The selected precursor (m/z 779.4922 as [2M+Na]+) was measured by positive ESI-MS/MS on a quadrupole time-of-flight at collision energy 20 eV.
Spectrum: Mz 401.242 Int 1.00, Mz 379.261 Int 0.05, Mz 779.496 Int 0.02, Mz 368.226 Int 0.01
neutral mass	378.2519
formula	C21H34N2O4
